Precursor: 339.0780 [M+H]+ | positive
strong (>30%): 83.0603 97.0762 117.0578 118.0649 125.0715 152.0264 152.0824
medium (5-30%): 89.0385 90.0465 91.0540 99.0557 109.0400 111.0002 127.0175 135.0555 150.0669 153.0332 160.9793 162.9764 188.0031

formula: C15H16Cl2N4O
groups: aniline nitrogen; benzene ring; piperazine; aryl chloride
smiles: Cn1ccnc(N2CCN(c3c(Cl)cccc3Cl)CC2)c1=O
instrument: Bruker timsTOF Pro 2
collision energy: 60 eV
ccs: 174.9
